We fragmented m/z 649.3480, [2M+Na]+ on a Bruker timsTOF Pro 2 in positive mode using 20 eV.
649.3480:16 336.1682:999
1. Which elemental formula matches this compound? C18H23N3O2
